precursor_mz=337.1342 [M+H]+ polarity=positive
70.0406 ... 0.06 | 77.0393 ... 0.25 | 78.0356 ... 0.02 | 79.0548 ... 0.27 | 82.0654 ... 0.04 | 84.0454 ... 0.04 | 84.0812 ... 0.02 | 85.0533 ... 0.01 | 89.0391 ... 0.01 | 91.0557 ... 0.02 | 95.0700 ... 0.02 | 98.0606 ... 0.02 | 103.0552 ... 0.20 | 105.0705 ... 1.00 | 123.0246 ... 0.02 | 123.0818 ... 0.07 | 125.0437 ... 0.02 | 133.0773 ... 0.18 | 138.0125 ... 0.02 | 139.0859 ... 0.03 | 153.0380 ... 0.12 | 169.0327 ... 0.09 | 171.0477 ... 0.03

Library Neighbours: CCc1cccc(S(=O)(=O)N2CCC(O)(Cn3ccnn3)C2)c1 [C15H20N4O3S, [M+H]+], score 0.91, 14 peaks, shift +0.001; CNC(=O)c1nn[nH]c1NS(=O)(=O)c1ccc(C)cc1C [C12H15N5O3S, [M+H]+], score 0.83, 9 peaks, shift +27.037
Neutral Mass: 336.1256
Candidate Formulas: C12H21FN4O4S (+0.5 ppm), C23H16N2O (+2.0 ppm), C15H20N4O3S (+3.9 ppm), C17H18F2N2O3 (-4.8 ppm), C9H23Cl2FN6O2 (+7.6 ppm); 62 CHNOPSFCl formulas within 10 ppm
Formula: C15H20N4O3S
Precursor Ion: C15H21N4O3S+
Fragments: 105.0705 C8H9+, 79.0548 C6H7+, 77.0393 C6H5+
Diagnostic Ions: 77.0393 = phenyl
Name: 1-(4-ethylbenzenesulfonyl)-3-[(1H-1,2,3-triazol-1-yl)methyl]pyrrolidin-3-ol
Smiles: CCc1ccc(S(=O)(=O)N2CCC(O)(Cn3ccnn3)C2)cc1
Instrument: Bruker timsTOF Pro 2
Collision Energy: 40 eV
Ccs: 180.2
